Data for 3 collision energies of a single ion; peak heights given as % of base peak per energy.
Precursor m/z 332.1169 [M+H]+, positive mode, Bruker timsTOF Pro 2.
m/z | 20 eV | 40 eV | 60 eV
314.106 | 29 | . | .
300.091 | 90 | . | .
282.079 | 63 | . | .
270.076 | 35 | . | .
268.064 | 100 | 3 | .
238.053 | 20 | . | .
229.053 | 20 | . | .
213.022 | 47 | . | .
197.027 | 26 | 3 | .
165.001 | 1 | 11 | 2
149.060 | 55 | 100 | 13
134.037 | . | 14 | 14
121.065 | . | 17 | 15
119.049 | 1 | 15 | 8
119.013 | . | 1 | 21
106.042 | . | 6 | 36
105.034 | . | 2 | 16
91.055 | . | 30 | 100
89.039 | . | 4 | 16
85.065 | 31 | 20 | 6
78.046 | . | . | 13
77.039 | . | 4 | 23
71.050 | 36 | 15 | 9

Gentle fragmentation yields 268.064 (C12H14NO4S+) as the main ion, while stronger fragmentation makes 91.055 (C7H7+) the main ion.
Question: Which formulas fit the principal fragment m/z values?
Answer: 314.106 C14H20NO5S+, 300.091 C13H18NO5S+, 282.079 C13H16NO4S+, 268.064 C12H14NO4S+, 238.053 C11H12NO3S+, 213.022 C9H9O4S+, 197.027 C9H9O3S+, 165.001 C8H5O2S+
Question: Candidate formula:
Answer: C14H21NO6S
Question: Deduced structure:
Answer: COCC(CCO)NS(=O)(=O)c1cccc(C(=O)OC)c1C
